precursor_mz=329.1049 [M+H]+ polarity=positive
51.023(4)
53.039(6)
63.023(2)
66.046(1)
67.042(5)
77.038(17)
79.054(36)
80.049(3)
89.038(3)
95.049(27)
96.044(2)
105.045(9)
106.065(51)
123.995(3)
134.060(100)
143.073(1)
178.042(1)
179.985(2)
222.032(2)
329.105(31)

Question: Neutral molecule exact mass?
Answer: 328.0979
Question: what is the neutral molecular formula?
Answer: C18H17ClN2O2
Question: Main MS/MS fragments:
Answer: 134.060 C8H8NO+, 106.065 C7H8N+, 105.045 C6H5N2+, 77.038 C6H5+, 53.039 C4H5+
Question: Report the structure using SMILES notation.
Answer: Cc1cc(N)ccc1C(=O)N1CCCC(=O)c2cc(Cl)ccc21
Question: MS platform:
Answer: Orbitrap ID-X, MSn scans merged into one pseudo-MS2
Question: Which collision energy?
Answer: stepped or merged NCE 15/20/40/60
